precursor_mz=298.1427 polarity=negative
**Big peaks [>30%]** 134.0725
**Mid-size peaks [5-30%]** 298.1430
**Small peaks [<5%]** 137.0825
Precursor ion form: [M-H]-. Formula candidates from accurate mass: C14H17N7O (+1.7 ppm), C9H17F4N7 (+6.1 ppm), C13H21N3O5 (+6.2 ppm), C16H26ClNS (+8.5 ppm), C11H21N7OS (-9.5 ppm); 27 CHNOPSFCl formulas within 10 ppm. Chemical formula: C14H17N7O. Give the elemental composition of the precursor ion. C14H16N7O-. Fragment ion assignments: 134.0725 C7H8N3-. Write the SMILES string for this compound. c1(NC(=O)NC2CCc3ncnn3C2)cnc(C2CC2)nc1. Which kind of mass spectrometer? Bruker timsTOF Pro 2. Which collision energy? 20 eV. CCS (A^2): 178.1.
